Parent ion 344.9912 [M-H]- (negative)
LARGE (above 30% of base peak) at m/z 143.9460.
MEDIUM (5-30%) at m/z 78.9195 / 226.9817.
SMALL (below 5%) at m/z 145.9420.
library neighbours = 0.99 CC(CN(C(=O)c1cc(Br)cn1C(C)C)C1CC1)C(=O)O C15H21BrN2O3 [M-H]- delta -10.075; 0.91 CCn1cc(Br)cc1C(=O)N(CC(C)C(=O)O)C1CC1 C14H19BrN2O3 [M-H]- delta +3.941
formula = C12H15BrN2O3S
smiles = CCn1cc(Br)cc1C(=O)NC1(C(=O)O)CCSC1
instrument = Bruker timsTOF Pro 2
collision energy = 60 eV
ccs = 173.9
